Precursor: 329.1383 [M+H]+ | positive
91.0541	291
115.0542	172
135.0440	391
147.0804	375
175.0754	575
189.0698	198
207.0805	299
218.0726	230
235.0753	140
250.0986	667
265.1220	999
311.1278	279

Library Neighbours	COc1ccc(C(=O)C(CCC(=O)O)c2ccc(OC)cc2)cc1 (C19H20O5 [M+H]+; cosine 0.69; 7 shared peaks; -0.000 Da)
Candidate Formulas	C19H20O5 (-0.2 ppm), C20H21FOS (+4.0 ppm), C13H29O3PS2 (+4.4 ppm), C12H17FN6O4 (+4.5 ppm); 26 CHNOPSFCl formulas within 5 ppm
Formula	C19H20O5
Diagnostic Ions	135.0440 = methylenedioxybenzyl or methoxybenzoyl; 91.0541 = benzyl/tropylium
Class	Phenylpropanoids and polyketides > Stilbenes
Smiles	COc1ccccc1C(=O)C(CCC(=O)O)c1ccccc1OC
Name	4,5-bis(2-methoxyphenyl)-5-oxopentanoic acid
Instrument	Orbitrap ID-X, MSn scans merged into one pseudo-MS2
Collision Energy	stepped or merged NCE 15/20/40/60
